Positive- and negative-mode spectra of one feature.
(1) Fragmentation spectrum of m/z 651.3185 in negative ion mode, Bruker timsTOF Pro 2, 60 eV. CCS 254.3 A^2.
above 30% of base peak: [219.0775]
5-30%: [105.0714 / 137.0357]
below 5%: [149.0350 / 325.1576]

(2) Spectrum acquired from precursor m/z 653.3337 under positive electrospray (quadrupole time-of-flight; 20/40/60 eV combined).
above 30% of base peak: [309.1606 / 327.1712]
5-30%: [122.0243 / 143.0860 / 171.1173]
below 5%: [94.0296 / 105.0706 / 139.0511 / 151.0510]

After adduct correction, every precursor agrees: 326.1629 from 651.3185 as [2M-H]-, 326.1632 from 653.3337 as [2M+H]+.
- Assigned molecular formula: C19H22N2O3
- MS2 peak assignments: from the [2M+H]+ precursor, 327.1712 C19H23N2O3+, 309.1606 C19H21N2O2+, 171.1173 C13H15+, 143.0860 C11H11+, 122.0243 C6H4NO2+
- Can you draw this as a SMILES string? Cc1cccc(CC2(O)CCN(C(=O)c3cc[nH]c(=O)c3)CC2)c1
